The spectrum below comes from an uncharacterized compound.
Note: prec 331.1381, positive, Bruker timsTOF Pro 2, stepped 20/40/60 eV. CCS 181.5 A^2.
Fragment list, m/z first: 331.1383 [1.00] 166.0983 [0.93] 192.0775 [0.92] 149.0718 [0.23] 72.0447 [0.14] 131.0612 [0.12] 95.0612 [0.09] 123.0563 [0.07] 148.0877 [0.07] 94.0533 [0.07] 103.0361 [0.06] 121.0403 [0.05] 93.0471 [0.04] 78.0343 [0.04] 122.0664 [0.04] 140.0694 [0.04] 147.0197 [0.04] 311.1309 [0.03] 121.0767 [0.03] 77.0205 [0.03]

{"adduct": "[M+H]+", "formula": "C14H17F3N4O2", "smiles": "C1(C(F)(F)F)CC1CNC(=O)Nc1cc(C(=O)N(C)C)ccn1"}
